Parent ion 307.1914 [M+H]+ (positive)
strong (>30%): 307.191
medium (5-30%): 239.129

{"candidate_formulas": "C15H27FO5 (-0.4 ppm), C11H23F5N4 (-0.5 ppm), C19H22N4 (-1.1 ppm), C11H26N6O2S (+1.1 ppm); 9 CHNOPSFCl formulas within 5 ppm", "formula": "C19H22N4", "smiles": "Cc1cc(NC2CCCC2)n2nc(C)c(-c3ccccc3)c2n1", "instrument": "Orbitrap ID-X", "collision_energy": "NCE 20%"}
